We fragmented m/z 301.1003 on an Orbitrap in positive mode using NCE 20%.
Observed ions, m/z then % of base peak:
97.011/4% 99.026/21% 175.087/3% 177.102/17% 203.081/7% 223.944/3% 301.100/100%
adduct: [M+H]+
candidate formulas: C16H16N2O2S (-0.8 ppm), C8H20N4O4S2 (+1.4 ppm), C8H18ClFN6OS (-1.7 ppm), C9H16N8S2 (-3.0 ppm), C11H16F4N2OS (+3.6 ppm); 25 CHNOPSFCl formulas within 5 ppm
formula: C16H16N2O2S
smiles: CCN1C(=O)Cc2cc(NC(=O)Cc3cccs3)ccc21
